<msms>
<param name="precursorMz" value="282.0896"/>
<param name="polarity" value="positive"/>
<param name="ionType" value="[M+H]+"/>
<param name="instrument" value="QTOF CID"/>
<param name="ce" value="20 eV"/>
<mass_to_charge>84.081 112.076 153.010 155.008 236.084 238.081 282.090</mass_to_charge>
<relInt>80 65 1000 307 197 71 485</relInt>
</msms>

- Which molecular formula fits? C14H16ClNO3
- Compound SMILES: Cc1cc(Cl)cc(C(=O)N2CCC(C)(C(=O)O)C2)c1
- Name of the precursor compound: 1-(3-chloro-5-methylbenzoyl)-3-methylpyrrolidine-3-carboxylic acid
